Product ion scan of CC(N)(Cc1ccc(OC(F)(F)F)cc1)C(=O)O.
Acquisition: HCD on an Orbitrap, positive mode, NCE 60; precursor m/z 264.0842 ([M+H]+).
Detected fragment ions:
77.0384 38 C6H5+
95.0489 28 C6H7O+
115.0540 100 C9H7+
133.0646 24 C9H9O+
135.0602 29
201.0521 33 C10H8F3O+
218.0788 74 C10H11F3NO+
